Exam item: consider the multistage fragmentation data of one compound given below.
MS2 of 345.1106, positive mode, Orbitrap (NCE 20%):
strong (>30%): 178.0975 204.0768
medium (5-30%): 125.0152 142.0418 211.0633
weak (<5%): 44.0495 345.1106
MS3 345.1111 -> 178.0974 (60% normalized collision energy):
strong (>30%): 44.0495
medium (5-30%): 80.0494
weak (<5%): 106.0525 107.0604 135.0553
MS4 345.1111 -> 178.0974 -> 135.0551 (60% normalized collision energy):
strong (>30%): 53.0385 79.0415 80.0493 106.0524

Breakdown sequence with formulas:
C17H18ClN4O2+ -(C8H6ClNO)-> C9H12N3O+ -(C2H5N)-> C7H7N2O+
{"adduct": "[M+H]+", "formula": "C17H17ClN4O2", "smiles": "O=C(NCCn1cc(-c2ccoc2)cn1)NCc1ccc(Cl)cc1"}
